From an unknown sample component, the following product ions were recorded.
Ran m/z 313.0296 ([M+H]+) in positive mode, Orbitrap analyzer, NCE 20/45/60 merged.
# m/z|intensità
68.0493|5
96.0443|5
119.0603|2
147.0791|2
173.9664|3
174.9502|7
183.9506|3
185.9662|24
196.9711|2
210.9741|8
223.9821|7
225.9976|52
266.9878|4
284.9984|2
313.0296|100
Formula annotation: C11H13BrN4O2. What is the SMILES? O=C1OCCN1C1CCN(c2ncc(Br)cn2)C1.
